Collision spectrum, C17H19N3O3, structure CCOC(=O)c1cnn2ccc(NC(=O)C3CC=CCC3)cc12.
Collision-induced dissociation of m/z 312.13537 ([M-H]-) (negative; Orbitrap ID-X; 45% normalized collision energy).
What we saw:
(41.99793,12)
(131.04791,10)
(132.05594,13)
(175.03766,7)
(176.04533,9)
(204.07661,100)
(212.10702,4)
(230.05562,14)
(240.11317,11)
(258.08716,6)
(284.10269,18)
(312.13397,55)
